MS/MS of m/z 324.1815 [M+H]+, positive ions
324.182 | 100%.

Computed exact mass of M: 323.1746
Which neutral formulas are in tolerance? C10H25N7O3S (+0.8 ppm), C18H21N5O (-1.2 ppm), C13H21F4N5 (+2.8 ppm), C15H30FNOS2 (-3.3 ppm), C15H22FN5O2 (-4.7 ppm); 11 CHNOPSFCl formulas within 5 ppm
Formula: C18H21N5O
double_bond_equivalents: 11
Instrument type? Orbitrap ID-X
Collision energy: NCE 20%
